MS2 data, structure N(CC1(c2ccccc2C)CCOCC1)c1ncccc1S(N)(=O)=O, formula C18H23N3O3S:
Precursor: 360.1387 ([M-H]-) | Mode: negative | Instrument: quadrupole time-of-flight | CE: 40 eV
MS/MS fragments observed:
intense, above 30% of base peak: m/z 360.1387 157.0078 169.0077 184.0184
moderate, 5-30%: m/z 79.9805 185.0261 186.0336 93.0452
CCS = 181.9
